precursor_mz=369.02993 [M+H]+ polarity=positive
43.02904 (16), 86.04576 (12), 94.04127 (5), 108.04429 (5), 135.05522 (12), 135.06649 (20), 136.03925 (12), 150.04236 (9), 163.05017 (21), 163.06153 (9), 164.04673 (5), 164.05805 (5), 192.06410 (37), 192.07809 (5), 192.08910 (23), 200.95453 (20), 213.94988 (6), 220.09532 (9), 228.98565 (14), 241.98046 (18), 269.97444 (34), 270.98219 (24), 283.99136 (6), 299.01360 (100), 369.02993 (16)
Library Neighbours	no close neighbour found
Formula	C12H13BrN6O3
Smiles	CCOc1cc(C=Nn2nnnc2N)c(Br)cc1OC(C)=O
Instrument	Orbitrap ID-X, MSn scans merged into one pseudo-MS2
Collision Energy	stepped or merged NCE 15/20/40/60
